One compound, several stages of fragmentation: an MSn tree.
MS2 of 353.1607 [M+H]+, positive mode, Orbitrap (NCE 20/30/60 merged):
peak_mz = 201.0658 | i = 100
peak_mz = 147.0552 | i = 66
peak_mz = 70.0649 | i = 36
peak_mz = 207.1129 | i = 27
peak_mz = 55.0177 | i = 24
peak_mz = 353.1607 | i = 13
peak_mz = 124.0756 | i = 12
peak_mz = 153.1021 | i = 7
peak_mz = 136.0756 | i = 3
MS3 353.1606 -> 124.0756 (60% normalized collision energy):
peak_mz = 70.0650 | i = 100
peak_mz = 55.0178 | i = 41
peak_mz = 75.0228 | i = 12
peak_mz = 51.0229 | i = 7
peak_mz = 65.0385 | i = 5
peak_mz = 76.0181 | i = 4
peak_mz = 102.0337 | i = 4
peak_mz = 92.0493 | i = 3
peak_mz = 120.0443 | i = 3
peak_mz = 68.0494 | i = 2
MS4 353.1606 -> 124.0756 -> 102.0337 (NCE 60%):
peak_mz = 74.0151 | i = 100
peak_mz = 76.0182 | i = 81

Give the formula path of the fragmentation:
C19H21N4O3+ -(C12H11N3O2)-> C7H10NO+ -(H6O)-> C7H4N+
1. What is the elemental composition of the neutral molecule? C19H20N4O3
2. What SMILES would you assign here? Cc1cc(C2CCCN2C(=O)CCn2cnc3ccccc3c2=O)no1
